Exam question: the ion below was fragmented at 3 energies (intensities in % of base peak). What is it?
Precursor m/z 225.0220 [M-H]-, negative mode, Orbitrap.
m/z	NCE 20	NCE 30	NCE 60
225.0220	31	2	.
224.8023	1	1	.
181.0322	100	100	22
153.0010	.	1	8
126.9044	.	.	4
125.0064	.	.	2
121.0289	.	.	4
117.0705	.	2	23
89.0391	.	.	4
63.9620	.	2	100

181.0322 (C9H9O2S-) rules the low-energy spectrum, and 63.9620 (O2S-) rules the high-energy one.
Fragment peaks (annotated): 181.0322 C9H9O2S-; 117.0705 C9H9-; 63.9620 O2S-. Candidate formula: C10H10O4S. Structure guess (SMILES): O=C(O)c1ccc2c(c1)CCCS2(=O)=O.
